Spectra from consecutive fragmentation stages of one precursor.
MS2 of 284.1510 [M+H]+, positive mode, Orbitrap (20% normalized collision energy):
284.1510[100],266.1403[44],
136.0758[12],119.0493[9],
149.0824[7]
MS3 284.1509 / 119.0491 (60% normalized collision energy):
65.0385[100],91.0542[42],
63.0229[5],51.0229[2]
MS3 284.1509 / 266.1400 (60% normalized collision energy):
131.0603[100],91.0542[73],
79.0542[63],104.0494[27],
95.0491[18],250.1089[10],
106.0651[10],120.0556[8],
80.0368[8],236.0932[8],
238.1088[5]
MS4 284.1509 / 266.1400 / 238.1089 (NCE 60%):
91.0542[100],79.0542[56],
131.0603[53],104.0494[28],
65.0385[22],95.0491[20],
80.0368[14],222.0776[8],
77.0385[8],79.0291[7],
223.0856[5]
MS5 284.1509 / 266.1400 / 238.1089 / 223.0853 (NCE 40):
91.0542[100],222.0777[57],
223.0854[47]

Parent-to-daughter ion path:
C15H18N5O+, minus C7H11N5 gives C8H7O+
C15H18N5O+, minus H2O gives C15H16N5+, minus C2H4 gives C13H12N5+, minus CH3 gives C12H9N5+
Formula: C15H17N5O
Smiles: CCc1nn(C)c2n[nH]c(NC(=O)c3ccc(C)cc3)c12
